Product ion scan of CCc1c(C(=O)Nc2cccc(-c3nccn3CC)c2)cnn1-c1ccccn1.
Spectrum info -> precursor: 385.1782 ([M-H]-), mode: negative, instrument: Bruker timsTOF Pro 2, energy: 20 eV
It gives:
186.1049:100.0 C11H12N3-|385.1808:52.2 C22H21N6O-|198.0690:28.9 C11H8N3O-|172.0884:12.1 C10H10N3-|93.0445:8.2 C5H5N2-
